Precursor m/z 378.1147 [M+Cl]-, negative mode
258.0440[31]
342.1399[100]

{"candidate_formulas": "C11H24Cl2FN7 (-0.4 ppm), C14H19F2N5O3 (-0.9 ppm), C15H23FN3O3P (-2.4 ppm), C16H23ClFN3O2 (-2.9 ppm), C9H22FN7O4S (+4.4 ppm); 26 CHNOPSFCl formulas within 5 ppm", "formula": "C14H19F2N5O3", "fragments": "342.1399 C14H18F2N5O3-", "smiles": "O=C(Cn1cc(NC(=O)N2CCC(F)(F)C2)cn1)N1CCOCC1", "instrument": "Orbitrap ID-X", "collision_energy": "NCE 20%"}
